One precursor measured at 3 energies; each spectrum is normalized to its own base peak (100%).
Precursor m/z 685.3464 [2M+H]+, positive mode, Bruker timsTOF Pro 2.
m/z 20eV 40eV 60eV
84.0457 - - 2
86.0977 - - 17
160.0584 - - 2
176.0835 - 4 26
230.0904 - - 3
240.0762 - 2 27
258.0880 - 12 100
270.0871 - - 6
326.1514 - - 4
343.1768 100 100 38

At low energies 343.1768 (C18H23N4O3+) dominates the spectrum; 258.0880 (C13H12N3O3+) does so at high energies.
Deduce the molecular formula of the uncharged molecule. C18H22N4O3. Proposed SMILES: C1(C(=O)NCc2nc3ccccc3c(=O)[nH]2)CC(=O)N(CC(C)C)C1.
